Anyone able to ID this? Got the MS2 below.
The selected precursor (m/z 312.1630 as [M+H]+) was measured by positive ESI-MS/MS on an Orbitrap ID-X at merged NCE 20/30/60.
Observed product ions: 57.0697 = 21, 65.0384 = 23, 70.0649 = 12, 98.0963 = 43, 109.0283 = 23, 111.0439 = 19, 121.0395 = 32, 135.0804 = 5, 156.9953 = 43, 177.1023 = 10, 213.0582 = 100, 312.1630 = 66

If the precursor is [M+H]+, then M = 312.1630 - 1.0073 = 311.1557 Da.
Got 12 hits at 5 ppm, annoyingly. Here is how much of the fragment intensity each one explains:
C14H19F2N5O -0.1 ppm, 74%
C16H25NO3S +0.7 ppm, 87%
C14H27F2NS2 +1.4 ppm, 66%
C9H25N7OS2 -1.5 ppm, 53%
C16H23ClFN3 -2.3 ppm, 64%
m/z 156.9953 fits C16H25NO3S (as C6H5O3S+) and rules out C14H19F2N5O.
The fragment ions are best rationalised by C16H25NO3S (delta +0.7 ppm, RDBE 5).
The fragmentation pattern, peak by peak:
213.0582 C10H13O3S+, loss of C6H13N
156.9953 C6H5O3S+, loss of C10H21N
135.0804 C9H11O+, loss of C7H15NO2S
98.0963 C6H12N+, loss of C10H14O3S
70.0649 C4H8N+, loss of C12H18O3S
65.0384 C5H5+, loss of C11H21NO3S
57.0697 C4H9+, loss of C12H17NO3S; butyl cation
These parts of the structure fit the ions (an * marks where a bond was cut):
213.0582 *S(=O)(=O)c1ccc(OCCCC)cc1
156.9953 *Oc1ccc(S(*)(=O)=O)cc1
135.0804 *CCCOc1ccc(*)cc1
98.0963 *N1CCCCCC1
What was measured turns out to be CCCCOc1ccc(S(=O)(=O)N2CCCCCC2)cc1, i.e. C16H25NO3S.
